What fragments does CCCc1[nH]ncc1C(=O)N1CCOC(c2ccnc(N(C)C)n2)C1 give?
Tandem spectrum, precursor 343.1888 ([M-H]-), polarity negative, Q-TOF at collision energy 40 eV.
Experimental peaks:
strong (>30%): 109.078 [C6H9N2-] 343.189 [C17H23N6O2-] 148.088 [C8H10N3-] 164.083 [C8H10N3O-] 178.098 [C9H12N3O-] 134.072 [C7H8N3-]
medium (5-30%): 177.116 [C9H13N4-] 108.031 152.082 [C7H10N3O-] 163.099 [C8H11N4-]
weak (<5%): 121.041 [C6H5N2O-] 108.035 [C5H4N2O-] 132.056 [C7H6N3-]
